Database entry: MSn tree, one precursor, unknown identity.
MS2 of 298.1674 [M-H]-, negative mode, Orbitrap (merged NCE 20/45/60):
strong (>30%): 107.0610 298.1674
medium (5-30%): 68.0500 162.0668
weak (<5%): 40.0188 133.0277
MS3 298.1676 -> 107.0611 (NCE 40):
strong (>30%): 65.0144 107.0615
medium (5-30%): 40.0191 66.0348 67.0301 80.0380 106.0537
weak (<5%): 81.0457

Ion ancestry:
C16H20N5O- -(C10H13N3O)-> C6H7N2-
Elemental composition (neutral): C16H21N5O
Please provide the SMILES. CCCc1nccnc1NC(=O)c1cc(C2CC2)nn1CC
